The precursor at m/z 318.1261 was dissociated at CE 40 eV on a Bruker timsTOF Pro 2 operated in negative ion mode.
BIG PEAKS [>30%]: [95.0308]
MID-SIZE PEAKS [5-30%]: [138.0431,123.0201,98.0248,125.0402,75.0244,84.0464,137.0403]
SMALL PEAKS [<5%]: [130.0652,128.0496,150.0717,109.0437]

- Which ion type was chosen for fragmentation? [M-H]-
- Neutral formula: C16H18FN3O3
- Proposed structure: Cc1noc(C)c1NC(=O)N1CCOC(c2ccccc2F)C1
